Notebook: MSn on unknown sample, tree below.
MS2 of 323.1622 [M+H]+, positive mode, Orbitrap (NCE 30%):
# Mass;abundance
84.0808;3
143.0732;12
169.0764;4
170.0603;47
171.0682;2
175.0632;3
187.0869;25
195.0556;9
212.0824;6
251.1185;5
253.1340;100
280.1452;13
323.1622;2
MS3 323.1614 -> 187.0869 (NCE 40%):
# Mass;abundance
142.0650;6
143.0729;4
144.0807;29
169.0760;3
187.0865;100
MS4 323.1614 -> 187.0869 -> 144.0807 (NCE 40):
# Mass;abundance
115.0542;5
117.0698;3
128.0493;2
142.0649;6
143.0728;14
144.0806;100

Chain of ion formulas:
C17H19N6O+ -(C6H8N4)-> C11H11N2O+ -(CHNO)-> C10H10N+
1. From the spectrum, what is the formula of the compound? C17H18N6O
2. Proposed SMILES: Cc1ccnc2ccc(C(=O)NC3(c4nn[nH]n4)CCCC3)cc12
